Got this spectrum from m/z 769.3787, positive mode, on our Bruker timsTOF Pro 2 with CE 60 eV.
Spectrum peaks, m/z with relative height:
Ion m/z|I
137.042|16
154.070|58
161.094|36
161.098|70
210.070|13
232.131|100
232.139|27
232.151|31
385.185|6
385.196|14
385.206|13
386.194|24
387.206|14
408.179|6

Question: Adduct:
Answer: [2M+H]+
Question: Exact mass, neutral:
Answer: 384.1871
Question: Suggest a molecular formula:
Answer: C22H28N2O2S
Question: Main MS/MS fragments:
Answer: 232.131 C14H18NO2+, 137.042 C8H9S+
Question: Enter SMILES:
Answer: CC(C)(C)c1ccc(C(=O)NCCC(=O)N2CCCC2c2cccs2)cc1
